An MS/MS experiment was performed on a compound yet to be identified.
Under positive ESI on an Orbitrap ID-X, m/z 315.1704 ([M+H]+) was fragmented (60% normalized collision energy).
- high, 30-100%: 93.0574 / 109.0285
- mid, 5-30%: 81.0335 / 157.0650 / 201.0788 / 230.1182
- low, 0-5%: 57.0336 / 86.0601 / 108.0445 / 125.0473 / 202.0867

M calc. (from [M+H]+): 315.1704 - 1.0073 = 314.1631 Da
Q: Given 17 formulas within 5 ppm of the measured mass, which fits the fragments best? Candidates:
C18H22N2O3 +0.3 ppm, 100%
C13H23ClN6O +3.0 ppm, 45%
C15H23FN2O4 -3.4 ppm, 80%
C12H23N6O2P +3.5 ppm, 93%
Going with C18H22N2O3 here - most fragments fit it, +0.3 ppm off, RDBE 9.
Candidate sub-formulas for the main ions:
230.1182 C14H16NO2+, loss of C4H7NO
201.0788 C12H11NO2+, loss of C6H12NO
157.0650 C11H9O+, loss of C7H14N2O2
109.0285 C6H5O2+, loss of C12H18N2O
93.0574 C6H7N+, loss of C12H16NO3
81.0335 C5H5O+, loss of C13H18N2O2
57.0336 C3H5O+, loss of C15H18N2O2
Annotated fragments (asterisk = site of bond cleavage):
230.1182 *Nc1ccc(Oc2ccc(OCC)cc2)cc1
201.0788 *Nc1ccc(Oc2ccc(O*)cc2)cc1
109.0285 *Oc1ccc(O*)cc1
93.0574 *Nc1ccc(*)cc1
Candidate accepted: C(C)Oc1ccc(Oc2ccc(NC(=O)C(C)CN)cc2)cc1, C18H22N2O3.
